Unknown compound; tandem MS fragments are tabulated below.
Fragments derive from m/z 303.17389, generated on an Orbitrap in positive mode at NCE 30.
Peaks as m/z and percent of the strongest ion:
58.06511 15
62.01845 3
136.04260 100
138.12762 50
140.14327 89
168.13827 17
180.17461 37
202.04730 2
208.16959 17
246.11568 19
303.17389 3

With [M+H]+ as the ion type, we get M = 303.17389 - 1.0073 = 302.1666.
Got 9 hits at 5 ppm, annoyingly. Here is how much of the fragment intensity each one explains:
C12H20F2N6O -0.2 ppm, 88%
C14H26N2O3S +0.7 ppm, 99%
C14H24ClFN4 -2.4 ppm, 55%
C15H19FN6 +3.6 ppm, 44%
The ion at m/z 180.17461 discriminates the candidates: C14H26N2O3S gives C12H22N+, while C12H20F2N6O offers no subformula.
Since C14H26N2O3S explains more fragment intensity than any rival, it was chosen (+0.7 ppm, RDBE 3).
Fragment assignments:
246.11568 C11H20NO3S+, loss of C3H7N
208.16959 C13H22NO+, loss of CH5NO2S
180.17461 C12H22N+, loss of C2H5NO3S
168.13827 C10H18NO+, loss of C4H9NO2S
140.14327 C9H18N+, loss of C5H9NO3S
138.12762 C9H16N+, loss of C5H11NO3S
136.04260 C4H10NO2S+, loss of C10H17NO
Suggested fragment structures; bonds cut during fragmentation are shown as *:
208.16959 *C(C)(C)C(=O)N1CCC2(CCCC2)CC1
168.13827 *C(=O)N1CCC2(CCCC2)CC1
140.14327 *N1CCC2(CCCC2)CC1
138.12762 *N1CCC2(CCCC2)CC1
The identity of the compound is CC(C)(NS(C)(=O)=O)C(=O)N1CCC2(CCCC2)CC1, formula C14H26N2O3S.
